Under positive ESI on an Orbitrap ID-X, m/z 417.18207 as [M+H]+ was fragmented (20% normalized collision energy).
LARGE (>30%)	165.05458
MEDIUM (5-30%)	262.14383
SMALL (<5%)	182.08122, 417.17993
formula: C22H25FN2O5
groups: amide, methoxy, carbamate, benzene ring, aryl fluoride
smiles: O=C(NC1CCCC(OC(=O)Nc2ccc(F)cc2)C1)c1ccc(OC)cc1OC
